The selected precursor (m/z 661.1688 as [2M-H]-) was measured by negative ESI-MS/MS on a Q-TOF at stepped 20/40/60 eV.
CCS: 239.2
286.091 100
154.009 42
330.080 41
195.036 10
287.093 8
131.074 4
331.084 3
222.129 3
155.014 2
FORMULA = C17H17NO4S
SMILES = O=C(O)Cc1ccc(S(=O)(=O)Nc2ccc3c(c2)CCC3)cc1
NAME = 2-{4-[(2,3-dihydro-1H-inden-5-yl)sulfamoyl]phenyl}acetic acid
